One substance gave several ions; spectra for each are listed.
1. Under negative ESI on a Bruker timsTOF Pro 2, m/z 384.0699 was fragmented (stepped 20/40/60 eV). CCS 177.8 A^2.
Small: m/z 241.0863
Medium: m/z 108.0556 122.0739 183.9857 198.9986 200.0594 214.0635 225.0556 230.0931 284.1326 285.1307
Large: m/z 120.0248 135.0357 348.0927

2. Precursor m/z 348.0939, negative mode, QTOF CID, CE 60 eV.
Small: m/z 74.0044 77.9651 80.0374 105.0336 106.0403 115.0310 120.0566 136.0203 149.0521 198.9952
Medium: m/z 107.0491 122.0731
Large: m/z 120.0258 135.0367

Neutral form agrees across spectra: 349.1005 from 384.0699 as [M+Cl]-; 349.1012 from 348.0939 as [M-H]-.
Which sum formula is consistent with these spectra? C15H16FN5O2S. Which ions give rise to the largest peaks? from the [M+Cl]- precursor, 348.0927 C15H15FN5O2S-, 198.9986 C7H4FN2O2S-, 120.0248 C7H3FN-, 108.0556 C5H6N3-. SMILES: c1cc(F)cc(C#N)c1S(=O)(=O)N1CCN(C)C(c2ncc[nH]2)C1.
